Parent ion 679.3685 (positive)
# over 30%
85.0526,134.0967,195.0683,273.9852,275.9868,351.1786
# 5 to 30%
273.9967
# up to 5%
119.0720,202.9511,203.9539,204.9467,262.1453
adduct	[2M+Na]+
formula	C18H24N4O2
smiles	CC(C)C(=O)NC1CCCN(C(=O)CNc2ccc(C#N)cc2)C1
name	N-(1-{2-[(4-cyanophenyl)amino]acetyl}piperidin-3-yl)-2-methylpropanamide
instrument	Bruker timsTOF Pro 2
collision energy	60 eV
ccs	245.8
